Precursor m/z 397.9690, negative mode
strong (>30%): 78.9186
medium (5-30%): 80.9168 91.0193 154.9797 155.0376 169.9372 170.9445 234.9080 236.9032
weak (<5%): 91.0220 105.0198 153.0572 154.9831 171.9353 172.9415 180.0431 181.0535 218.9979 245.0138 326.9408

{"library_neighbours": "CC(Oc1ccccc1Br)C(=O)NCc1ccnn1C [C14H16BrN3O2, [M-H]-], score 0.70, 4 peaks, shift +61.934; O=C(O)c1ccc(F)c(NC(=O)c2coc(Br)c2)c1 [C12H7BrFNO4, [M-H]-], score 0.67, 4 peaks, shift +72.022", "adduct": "[M-H]-", "formula": "C15H14BrNO5S", "diagnostic_ions": "78.9186 = bromide", "name": "3-(4-bromo-3-ethoxybenzenesulfonamido)benzoic acid", "smiles": "CCOc1cc(S(=O)(=O)Nc2cccc(C(=O)O)c2)ccc1Br", "instrument": "Bruker timsTOF Pro 2", "collision_energy": "60 eV", "ccs": "181.8"}
